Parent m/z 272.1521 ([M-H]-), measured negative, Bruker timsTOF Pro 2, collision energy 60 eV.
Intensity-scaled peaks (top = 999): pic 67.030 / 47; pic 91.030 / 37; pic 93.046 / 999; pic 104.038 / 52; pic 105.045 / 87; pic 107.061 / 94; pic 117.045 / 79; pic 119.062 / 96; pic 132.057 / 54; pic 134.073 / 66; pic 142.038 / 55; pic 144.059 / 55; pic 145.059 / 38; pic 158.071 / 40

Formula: C14H19N5O. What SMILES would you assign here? COC1CC(c2ncc[nH]2)N(Cc2cnc(C)nc2)C1.
